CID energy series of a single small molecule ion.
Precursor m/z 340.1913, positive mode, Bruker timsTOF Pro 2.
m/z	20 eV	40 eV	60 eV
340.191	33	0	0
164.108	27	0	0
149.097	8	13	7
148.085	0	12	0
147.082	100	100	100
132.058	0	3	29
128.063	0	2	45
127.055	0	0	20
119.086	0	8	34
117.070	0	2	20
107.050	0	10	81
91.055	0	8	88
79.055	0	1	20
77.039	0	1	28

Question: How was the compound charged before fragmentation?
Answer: [M+H]+
Question: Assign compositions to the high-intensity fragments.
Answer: 164.108 C10H14NO+; 149.097 C10H13O+; 147.082 C10H11O+; 132.058 C9H8O+; 128.063 C10H8+; 127.055 C10H7+; 119.086 C9H11+; 117.070 C9H9+
Question: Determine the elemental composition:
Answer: C21H25NO3
Question: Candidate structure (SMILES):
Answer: C(C)COc1cccc(CC(=O)NCCc2ccc3c(c2)CCO3)c1
